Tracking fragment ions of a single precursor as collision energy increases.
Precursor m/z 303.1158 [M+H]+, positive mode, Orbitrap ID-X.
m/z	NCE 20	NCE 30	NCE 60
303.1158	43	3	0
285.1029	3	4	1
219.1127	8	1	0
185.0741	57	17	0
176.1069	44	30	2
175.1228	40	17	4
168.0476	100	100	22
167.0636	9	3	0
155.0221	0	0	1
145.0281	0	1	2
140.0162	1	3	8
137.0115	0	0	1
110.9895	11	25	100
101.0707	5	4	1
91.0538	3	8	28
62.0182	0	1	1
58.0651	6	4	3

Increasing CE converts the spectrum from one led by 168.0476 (C8H10NOS+) to one led by 110.9895 (C5H3OS+).
FRAGMENTS: 185.0741 C8H13N2OS+; 176.1069 C11H14NO+; 175.1228 C11H15N2+; 168.0476 C8H10NOS+; 110.9895 C5H3OS+; 91.0538 C7H7+
FORMULA: C16H18N2O2S
SMILES: O=C(Cc1ccccc1)NCCCNC(=O)c1cccs1
NAME: N-{3-[(phenylacetyl)amino]propyl}thiophene-2-carboxamide
